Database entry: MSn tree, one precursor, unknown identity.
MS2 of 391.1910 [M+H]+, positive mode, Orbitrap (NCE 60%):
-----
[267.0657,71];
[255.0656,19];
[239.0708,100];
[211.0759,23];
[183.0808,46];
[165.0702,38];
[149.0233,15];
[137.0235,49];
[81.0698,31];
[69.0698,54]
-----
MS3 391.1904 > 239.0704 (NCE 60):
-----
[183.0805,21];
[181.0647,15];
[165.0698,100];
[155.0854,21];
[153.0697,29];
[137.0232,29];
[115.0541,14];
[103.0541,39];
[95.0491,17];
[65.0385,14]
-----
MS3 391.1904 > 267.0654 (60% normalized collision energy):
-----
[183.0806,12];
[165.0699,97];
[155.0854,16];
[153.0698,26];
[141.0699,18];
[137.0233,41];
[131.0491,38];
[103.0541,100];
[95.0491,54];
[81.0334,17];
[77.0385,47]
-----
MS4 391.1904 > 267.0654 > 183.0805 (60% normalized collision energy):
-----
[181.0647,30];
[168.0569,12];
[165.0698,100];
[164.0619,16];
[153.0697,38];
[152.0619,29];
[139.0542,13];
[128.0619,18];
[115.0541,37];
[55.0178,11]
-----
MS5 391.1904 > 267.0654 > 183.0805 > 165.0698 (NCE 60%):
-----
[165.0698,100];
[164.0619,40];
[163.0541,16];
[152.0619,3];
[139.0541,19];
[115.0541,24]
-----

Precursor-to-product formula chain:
C25H27O4+ -(C10H16O)-> C15H11O3+
C25H27O4+ -(C9H16)-> C16H11O4+
Composition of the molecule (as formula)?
C25H26O4
Compound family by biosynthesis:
Shikimates and Phenylpropanoids / Isoflavonoids / Isoflavones
Canonical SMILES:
CC(C)=CCCC(C)=CCc1cc(-c2coc3cc(O)ccc3c2=O)ccc1O
Structure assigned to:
Corylifol A
Which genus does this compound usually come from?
Cullen
